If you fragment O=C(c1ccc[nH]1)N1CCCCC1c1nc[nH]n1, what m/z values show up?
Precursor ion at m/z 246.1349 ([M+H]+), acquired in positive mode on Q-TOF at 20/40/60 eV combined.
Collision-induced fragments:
intense (>30%):
84.0814 [C5H10N+] / 153.1142 [C7H13N4+]
moderate (5-30%):
70.0405 [C2H4N3+] / 94.0292 [C5H4NO+]
faint (<5%):
136.0874 [C7H10N3+] / 179.0932 [C8H11N4O+]
